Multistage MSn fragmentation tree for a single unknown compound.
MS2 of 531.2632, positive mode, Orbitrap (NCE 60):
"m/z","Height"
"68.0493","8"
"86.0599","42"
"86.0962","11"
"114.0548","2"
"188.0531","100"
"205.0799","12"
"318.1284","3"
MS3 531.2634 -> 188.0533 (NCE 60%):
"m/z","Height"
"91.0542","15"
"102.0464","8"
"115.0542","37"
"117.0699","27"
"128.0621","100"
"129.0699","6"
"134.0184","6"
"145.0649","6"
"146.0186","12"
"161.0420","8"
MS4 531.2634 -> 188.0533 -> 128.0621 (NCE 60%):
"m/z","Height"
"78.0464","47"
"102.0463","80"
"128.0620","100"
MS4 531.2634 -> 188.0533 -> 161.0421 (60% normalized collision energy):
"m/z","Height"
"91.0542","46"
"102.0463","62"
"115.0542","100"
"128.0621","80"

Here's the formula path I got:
C27H39N4O5S+ -(C16H29N3O5)-> C11H10NS+ -(CHN)-> C10H9S+
adduct	[M+H]+
formula	C27H38N4O5S
smiles	CC(C)(C)C(NC(=O)OC(C)(C)C)C(=O)N1CC(O)CC1C(=O)NCc1ccc(-c2scnc2C)cc1
name	(S,R,S)-AHPC-Boc
